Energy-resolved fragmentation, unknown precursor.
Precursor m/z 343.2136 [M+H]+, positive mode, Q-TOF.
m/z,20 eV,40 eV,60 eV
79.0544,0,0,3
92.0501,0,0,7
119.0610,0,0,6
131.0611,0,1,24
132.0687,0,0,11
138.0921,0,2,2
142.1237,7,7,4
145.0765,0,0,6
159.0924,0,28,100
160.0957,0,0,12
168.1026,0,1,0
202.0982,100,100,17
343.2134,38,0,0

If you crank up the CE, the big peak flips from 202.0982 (C11H12N3O+) to 159.0924 (C10H11N2+).
1. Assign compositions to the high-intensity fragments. 202.0982 C11H12N3O+, 159.0924 C10H11N2+, 132.0687 C8H8N2+, 131.0611 C8H7N2+
2. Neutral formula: C19H26N4O2
3. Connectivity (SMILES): O=C(NCCCc1nc2ccccc2[nH]1)N1CCC2(CCOCC2)C1
4. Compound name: N-[3-(1H-1,3-benzodiazol-2-yl)propyl]-8-oxa-2-azaspiro[4.5]decane-2-carboxamide
